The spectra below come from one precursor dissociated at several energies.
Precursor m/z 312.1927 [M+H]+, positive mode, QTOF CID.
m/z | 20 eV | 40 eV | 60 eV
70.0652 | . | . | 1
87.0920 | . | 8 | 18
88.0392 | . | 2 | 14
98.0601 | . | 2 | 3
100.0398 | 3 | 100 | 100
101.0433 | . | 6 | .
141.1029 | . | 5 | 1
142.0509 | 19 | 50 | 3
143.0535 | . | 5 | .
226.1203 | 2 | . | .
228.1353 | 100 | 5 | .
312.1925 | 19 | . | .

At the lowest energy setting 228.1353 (C10H18N3O3+) is the base peak; at the highest, 100.0398 (C4H6NO2+) is.
{"fragments": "228.1353 C10H18N3O3+; 142.0509 C6H8NO3+; 100.0398 C4H6NO2+; 88.0392 C3H6NO2+; 87.0920 C4H11N2+", "formula": "C15H25N3O4", "name": "3-{3-[4-(2,2-dimethylpropanoyl)piperazin-1-yl]-3-oxopropyl}-1,3-oxazolidin-2-one", "smiles": "CC(C)(C)C(=O)N1CCN(C(=O)CCN2CCOC2=O)CC1"}
